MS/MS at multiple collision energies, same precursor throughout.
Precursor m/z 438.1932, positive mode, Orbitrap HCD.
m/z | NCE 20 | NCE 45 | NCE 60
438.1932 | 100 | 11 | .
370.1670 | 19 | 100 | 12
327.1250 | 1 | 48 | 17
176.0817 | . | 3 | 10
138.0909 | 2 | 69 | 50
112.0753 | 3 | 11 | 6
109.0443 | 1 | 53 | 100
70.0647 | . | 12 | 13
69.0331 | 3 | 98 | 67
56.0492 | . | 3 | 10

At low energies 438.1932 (C23H25FN5O3+) dominates the spectrum; 109.0443 (C7H6F+) does so at high energies.
adduct	[M+H]+
formula	C23H24FN5O3
smiles	Cn1c(=O)n(Cc2ccccc2F)c(=O)c2c(N3CCN(C(=O)C4CC4)CC3)ccnc21
